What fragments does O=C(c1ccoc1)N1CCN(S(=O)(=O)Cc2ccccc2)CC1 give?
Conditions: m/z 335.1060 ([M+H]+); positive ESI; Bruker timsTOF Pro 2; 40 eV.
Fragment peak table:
low abundance	129.0700 / 157.0648 / 185.0605
less abundant	95.0132 [C5H3O2+]
abundant	91.0543 [C7H7+]
CCS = 171.0
